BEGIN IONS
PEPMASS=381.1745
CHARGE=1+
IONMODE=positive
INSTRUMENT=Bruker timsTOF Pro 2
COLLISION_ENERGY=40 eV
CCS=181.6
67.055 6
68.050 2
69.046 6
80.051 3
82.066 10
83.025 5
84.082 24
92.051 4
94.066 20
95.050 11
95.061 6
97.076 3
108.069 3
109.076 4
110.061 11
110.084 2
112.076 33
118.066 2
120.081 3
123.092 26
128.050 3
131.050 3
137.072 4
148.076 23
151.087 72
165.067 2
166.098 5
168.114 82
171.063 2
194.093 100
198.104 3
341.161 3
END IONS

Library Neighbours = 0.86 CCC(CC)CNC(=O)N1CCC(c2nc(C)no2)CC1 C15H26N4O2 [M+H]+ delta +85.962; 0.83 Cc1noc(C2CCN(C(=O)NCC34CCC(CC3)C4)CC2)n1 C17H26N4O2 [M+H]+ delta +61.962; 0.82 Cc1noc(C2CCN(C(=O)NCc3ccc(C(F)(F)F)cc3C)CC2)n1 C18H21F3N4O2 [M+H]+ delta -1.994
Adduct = [M+H]+
Formula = C18H22F2N4O3
Fragments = 123.092 C7H11N2+; 112.076 C6H10NO+; 110.061 C6H8NO+; 95.050 C6H7O+; 94.066 C6H8N+; 84.082 C5H10N+; 82.066 C5H8N+; 67.055 C5H7+
Groups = urea, benzene ring, piperidine
Smiles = Cc1noc(C2CCN(C(=O)NCCc3ccccc3OC(F)F)CC2)n1
